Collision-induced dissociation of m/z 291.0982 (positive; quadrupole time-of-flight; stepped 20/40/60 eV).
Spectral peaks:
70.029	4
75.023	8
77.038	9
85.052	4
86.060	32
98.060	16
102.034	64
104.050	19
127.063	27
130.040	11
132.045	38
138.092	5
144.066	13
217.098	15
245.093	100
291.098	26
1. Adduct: [M+H]+
2. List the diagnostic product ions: 77.038 = phenyl
3. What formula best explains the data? C14H14N2O5
4. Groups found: carboxylic acid; amide; nitrile; benzene ring; morpholine
5. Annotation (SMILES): N#Cc1ccc(OCC(=O)N2CCOC(C(=O)O)C2)cc1
